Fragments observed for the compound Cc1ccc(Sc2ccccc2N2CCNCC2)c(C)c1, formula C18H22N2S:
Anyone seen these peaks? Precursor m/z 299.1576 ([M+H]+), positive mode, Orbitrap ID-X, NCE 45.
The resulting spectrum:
299.159 23
256.116 55
213.061 29
150.037 999
149.029 23
148.022 78
147.092 26
136.022 39
133.101 21
120.081 190
119.073 56
118.065 37
117.057 103
109.010 205
106.065 47
70.065 23
44.049 118
